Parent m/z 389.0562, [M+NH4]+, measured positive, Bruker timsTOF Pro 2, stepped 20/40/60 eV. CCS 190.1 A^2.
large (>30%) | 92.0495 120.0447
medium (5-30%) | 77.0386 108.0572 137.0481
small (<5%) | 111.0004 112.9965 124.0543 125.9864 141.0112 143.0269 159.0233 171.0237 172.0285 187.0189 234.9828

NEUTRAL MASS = 371.0230
CANDIDATE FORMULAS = C11H4F3N7O5 (-0.6 ppm), C15H14ClNO6S (-1.8 ppm), C9H17F3NO5PS2 (-3.8 ppm), C7H11F5N5O3PS (-4.5 ppm), C19H5F4NO3 (+4.9 ppm); 159 CHNOPSFCl formulas within 10 ppm
FORMULA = C15H14ClNO6S
RDBE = 9
SMILES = COc1cc(S(=O)(=O)Nc2cccc(C(=O)O)c2)c(OC)cc1Cl
NAME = 3-(4-chloro-2,5-dimethoxybenzenesulfonamido)benzoic acid
